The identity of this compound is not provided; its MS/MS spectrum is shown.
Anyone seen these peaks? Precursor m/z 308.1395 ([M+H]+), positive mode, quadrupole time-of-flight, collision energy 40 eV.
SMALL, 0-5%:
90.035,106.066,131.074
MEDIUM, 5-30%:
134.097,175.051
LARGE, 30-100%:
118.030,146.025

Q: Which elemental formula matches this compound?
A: C18H17N3O2
Q: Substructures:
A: amide, pyridine, furan
Q: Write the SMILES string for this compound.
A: CC1(C)CN(C(=O)c2nccc3occc23)C1c1cccnc1
